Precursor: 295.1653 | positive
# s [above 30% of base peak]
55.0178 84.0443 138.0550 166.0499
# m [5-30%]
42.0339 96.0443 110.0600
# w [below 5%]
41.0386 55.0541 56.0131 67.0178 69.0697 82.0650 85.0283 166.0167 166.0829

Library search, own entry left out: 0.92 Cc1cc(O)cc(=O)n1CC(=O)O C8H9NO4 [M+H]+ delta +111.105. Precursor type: [M+H]+. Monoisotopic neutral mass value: 294.1580. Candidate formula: C15H22N2O4. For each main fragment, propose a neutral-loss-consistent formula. 166.0499 C8H8NO3+, 138.0550 C7H8NO2+, 96.0443 C5H6NO+, 84.0443 C4H6NO+, 55.0178 C3H3O+. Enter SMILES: CCC1(NC(=O)Cn2c(C)cc(O)cc2=O)CCOCC1. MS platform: Orbitrap ID-X, MSn scans merged into one pseudo-MS2. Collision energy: merged NCE 20/30/40/60.
